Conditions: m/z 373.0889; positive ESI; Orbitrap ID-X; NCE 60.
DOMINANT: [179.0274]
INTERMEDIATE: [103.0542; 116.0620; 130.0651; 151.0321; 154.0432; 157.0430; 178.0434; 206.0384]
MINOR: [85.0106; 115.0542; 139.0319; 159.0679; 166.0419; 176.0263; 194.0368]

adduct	[M+H]+
formula	C18H17ClN4OS
smiles	CCc1csc(-n2cc(C(=O)N3CCc4c(Cl)cccc4C3)cn2)n1
